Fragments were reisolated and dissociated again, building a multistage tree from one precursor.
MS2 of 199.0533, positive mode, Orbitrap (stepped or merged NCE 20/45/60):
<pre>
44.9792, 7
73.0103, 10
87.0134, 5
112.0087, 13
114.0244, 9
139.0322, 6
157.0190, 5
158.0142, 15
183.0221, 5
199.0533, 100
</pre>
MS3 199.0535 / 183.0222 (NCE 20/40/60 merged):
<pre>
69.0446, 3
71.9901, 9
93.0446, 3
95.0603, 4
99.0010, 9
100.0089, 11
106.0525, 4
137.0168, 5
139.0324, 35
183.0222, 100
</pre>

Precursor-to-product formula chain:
C8H11N2O2S+, minus CH4 gives C7H7N2O2S+
{"adduct": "[M+H]+", "formula": "C8H10N2O2S", "smiles": "n1c(NC2CC2)sc(C(=O)O)c1C"}
